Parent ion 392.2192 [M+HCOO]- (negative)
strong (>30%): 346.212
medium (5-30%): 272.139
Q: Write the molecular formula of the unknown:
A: C19H29N3O3
Q: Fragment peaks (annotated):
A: 346.212 C19H28N3O3-; 272.139 C15H18N3O2-
Q: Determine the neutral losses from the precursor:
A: CH2O2 (formic acid from the adduct) to 346.212
Q: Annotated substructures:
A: amide, carbamate, pyridine
Q: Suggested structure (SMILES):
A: CC(NC(=O)OC(C)(C)C)C1CCC(C(=O)Nc2ccncc2)CC1
Q: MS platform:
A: Orbitrap ID-X
Q: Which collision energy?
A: NCE 20
